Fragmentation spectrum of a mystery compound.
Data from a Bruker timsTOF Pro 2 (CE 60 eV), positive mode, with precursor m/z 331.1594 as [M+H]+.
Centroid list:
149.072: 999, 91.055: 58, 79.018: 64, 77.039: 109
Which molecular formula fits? C17H22N4OS. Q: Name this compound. 4-(5-methyl-1,3-thiazol-2-yl)-1-{4H,5H,6H,7H-pyrazolo[1,5-a]pyridine-2-carbonyl}piperidine. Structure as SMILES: Cc1cnc(C2CCN(C(=O)c3cc4n(n3)CCCC4)CC2)s1.
